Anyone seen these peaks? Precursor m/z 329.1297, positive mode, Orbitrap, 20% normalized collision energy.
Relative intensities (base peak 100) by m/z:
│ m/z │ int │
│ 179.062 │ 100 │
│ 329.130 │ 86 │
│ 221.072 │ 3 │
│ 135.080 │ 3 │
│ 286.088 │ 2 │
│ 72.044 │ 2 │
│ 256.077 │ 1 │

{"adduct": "[M+H]+", "precursor_ion": "C18H18FN2O3+", "fragments": "221.072 C11H10FN2O2+; 179.062 C9H8FN2O+", "formula": "C18H17FN2O3", "rdbe": "11", "smiles": "COc1ccc(C2CN(c3nc4ccc(F)cc4o3)CCO2)cc1"}
